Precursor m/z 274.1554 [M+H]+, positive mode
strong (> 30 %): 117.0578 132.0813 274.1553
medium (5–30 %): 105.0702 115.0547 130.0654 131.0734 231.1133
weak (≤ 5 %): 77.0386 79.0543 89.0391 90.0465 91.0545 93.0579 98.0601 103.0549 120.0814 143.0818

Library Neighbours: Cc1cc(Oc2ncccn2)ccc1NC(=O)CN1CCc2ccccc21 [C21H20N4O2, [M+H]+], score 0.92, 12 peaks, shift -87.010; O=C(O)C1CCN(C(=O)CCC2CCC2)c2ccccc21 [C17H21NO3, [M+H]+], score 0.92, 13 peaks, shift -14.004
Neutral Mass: 273.1477
Formula: C15H19N3O2
Precursor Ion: C15H20N3O2+
Smiles: CN1CC(C(=O)NCc2ccc3c(c2)CNC3)CC1=O
Instrument: Bruker timsTOF Pro 2
Collision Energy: 20/40/60 eV combined
Ccs: 156.8
